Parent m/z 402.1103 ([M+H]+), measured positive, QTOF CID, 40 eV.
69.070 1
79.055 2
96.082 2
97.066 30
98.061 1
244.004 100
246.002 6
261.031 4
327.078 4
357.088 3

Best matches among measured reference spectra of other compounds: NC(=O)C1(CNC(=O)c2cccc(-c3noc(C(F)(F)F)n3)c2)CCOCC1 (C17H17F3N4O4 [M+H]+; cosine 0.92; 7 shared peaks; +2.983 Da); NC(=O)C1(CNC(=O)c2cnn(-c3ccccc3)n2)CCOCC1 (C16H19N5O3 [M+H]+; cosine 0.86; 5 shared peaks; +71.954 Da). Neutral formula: C17H18F3N3O3S. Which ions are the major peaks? 261.031 C10H8F3N2OS+, 244.004 C10H5F3NOS+, 97.066 C6H9O+. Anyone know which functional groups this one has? amide; pyridine; thiophene; trifluoromethyl. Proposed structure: Cc1c(C(=O)NCC2(C(N)=O)CCOCC2)sc2nc(C(F)(F)F)ccc12. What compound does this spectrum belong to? N-[(4-carbamoyloxan-4-yl)methyl]-3-methyl-6-(trifluoromethyl)thieno[2,3-b]pyridine-2-carboxamide.
